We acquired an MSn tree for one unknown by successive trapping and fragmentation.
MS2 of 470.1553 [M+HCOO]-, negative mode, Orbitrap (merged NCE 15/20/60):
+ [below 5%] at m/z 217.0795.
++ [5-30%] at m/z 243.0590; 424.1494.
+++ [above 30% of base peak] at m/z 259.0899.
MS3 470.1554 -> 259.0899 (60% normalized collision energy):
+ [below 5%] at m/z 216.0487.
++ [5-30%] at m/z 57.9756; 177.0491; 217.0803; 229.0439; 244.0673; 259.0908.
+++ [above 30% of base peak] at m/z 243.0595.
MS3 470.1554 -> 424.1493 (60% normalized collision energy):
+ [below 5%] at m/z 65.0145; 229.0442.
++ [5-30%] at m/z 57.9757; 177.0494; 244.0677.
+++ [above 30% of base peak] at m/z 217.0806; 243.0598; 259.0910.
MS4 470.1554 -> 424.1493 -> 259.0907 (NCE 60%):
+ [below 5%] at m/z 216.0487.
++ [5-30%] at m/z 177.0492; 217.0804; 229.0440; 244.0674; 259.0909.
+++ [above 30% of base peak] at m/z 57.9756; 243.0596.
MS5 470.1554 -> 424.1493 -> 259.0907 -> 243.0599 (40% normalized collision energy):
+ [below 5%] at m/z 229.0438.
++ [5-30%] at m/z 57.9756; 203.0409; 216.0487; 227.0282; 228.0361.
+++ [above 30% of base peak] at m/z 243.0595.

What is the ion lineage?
C24H25FN3O4S- -(CH2O2)-> C23H23FN3O2S- -(C9H8FNO)-> C14H15N2OS- -(CH4)-> C13H11N2OS-
Formula:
C23H24FN3O2S
Candidate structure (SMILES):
CCc1c(C#N)c(SCCC(=O)Nc2ccc(F)cc2)nc2c1C(=O)CC(C)(C)C2
